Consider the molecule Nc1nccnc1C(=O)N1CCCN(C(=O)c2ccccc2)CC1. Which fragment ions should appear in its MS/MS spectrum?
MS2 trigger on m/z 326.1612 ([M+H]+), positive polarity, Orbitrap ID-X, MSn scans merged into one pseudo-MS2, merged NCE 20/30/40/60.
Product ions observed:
strong (>30%): 326.161 [C17H20N5O2+] 105.033 [C7H5O+] 101.107 [C5H13N2+] 95.049 [C6H7O+]
medium (5-30%): 226.061 77.038 [C6H5+] 51.023 [C4H3+]
weak (<5%): 94.040 [C4H4N3+] 58.065 [C3H8N+] 53.039 [C4H5+] 44.049 [C2H6N+]
